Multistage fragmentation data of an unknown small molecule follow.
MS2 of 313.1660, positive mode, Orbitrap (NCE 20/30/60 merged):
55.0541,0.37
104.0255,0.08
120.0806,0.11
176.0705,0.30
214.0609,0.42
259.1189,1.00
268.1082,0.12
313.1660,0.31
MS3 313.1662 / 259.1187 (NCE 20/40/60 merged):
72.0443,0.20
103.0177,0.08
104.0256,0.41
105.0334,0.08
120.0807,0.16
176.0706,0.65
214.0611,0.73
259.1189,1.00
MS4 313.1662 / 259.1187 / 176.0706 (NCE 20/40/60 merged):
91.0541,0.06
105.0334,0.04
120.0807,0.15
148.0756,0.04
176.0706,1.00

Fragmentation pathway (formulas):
C17H21N4O2+, minus C4H6 gives C13H15N4O2+, minus C3H5N3 gives C10H10NO2+
adduct	[M+H]+
formula	C17H20N4O2
smiles	CN(C)C(=O)c1ccc(C(=O)Nc2cnn(CC3CC3)c2)cc1
